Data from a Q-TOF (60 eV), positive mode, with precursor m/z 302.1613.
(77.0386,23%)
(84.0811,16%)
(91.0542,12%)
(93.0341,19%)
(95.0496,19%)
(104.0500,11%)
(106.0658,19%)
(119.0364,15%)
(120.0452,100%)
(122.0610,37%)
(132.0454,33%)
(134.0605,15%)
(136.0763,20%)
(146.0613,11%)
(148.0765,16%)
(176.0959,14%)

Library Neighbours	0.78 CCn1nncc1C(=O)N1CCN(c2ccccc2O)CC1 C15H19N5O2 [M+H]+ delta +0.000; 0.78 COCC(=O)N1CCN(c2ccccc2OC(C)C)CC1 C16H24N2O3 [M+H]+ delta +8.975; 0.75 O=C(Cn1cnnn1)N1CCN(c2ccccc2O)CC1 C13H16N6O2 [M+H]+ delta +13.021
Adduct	[M+H]+
Neutral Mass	301.1539
Formula	C15H19N5O2
Fragments	136.0763 C8H10NO+; 132.0454 C8H6NO+; 122.0610 C7H8NO+; 120.0452 C7H6NO+; 77.0386 C6H5+
Smiles	c1ccc(O)c(N2CCN(C(=O)C(C)n3cncn3)CC2)c1
